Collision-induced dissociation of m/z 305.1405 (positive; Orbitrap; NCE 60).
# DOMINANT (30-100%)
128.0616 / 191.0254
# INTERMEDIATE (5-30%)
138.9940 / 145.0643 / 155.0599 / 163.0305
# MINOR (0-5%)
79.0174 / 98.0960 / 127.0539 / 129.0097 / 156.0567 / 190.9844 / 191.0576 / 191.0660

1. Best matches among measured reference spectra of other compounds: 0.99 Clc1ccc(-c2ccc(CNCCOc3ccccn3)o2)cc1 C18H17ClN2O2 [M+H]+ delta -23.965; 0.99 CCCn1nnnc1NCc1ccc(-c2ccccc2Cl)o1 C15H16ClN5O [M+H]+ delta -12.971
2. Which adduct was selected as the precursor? [M+H]+
3. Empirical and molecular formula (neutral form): C17H21ClN2O
4. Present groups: secondary amine, benzene ring, piperidine, furan, aryl chloride
5. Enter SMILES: Clc1cccc(-c2ccc(CNCC3CCNCC3)o2)c1
